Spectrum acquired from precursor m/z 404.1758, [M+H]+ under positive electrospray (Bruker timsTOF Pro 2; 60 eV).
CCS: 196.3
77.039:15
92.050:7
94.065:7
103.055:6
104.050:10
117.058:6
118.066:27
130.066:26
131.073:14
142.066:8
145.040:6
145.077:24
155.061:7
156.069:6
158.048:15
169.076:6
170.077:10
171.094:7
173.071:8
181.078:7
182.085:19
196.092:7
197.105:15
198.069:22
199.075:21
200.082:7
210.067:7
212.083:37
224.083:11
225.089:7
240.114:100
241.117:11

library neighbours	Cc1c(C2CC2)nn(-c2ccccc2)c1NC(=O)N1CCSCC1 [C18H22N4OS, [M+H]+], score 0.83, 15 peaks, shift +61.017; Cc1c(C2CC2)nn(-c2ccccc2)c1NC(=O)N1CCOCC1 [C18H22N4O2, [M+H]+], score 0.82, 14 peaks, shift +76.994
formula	C19H25N5O3S
fragments	240.114 C14H14N3O+, 224.083 C13H10N3O+, 212.083 C12H10N3O+, 155.061 C10H7N2+, 142.066 C10H8N+, 104.050 C7H6N+, 94.065 C6H8N+, 77.039 C6H5+
groups	sulfonamide, urea, benzene ring, piperidine, pyrazole
smiles	Cc1c(C2CC2)nn(-c2ccccc2)c1NC(=O)N1CCC(S(N)(=O)=O)CC1
name	N-(3-cyclopropyl-4-methyl-1-phenyl-1H-pyrazol-5-yl)-4-sulfamoylpiperidine-1-carboxamide
